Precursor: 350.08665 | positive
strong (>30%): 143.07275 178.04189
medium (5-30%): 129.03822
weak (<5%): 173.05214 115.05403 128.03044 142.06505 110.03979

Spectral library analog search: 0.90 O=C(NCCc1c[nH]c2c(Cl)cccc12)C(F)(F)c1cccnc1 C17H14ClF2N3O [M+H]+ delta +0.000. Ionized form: [M+H]+. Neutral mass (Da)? 349.0793. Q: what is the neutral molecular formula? C17H14ClF2N3O. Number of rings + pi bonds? 11. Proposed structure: c1ccc(C(F)(F)C(=O)NCCc2c[nH]c3ccc(Cl)cc23)cn1. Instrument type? Orbitrap ID-X. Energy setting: NCE 60%.
